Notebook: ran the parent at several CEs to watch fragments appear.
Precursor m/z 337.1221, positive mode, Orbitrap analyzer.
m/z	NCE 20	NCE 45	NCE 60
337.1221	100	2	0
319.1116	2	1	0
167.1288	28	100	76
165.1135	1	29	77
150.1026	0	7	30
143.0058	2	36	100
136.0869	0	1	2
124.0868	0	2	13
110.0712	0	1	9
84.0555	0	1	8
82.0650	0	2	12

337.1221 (C16H19ClFN4O+) dominates at low energy and 143.0058 (C7H5ClF+) at high energy.
{"adduct": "[M+H]+", "fragments": "167.1288 C8H15N4+; 165.1135 C8H13N4+; 150.1026 C8H12N3+; 143.0058 C7H5ClF+; 124.0868 C6H10N3+; 82.0650 C5H8N+", "formula": "C16H18ClFN4O", "smiles": "Cc1nc(C2CCN(C(=O)Cc3c(F)cccc3Cl)CC2)n[nH]1", "name": "2-(2-CHLORO-6-FLUOROPHENYL)-1-[4-(5-METHYL-4H-1,2,4-TRIAZOL-3-YL)PIPERIDIN-1-YL]ETHAN-1-ONE"}
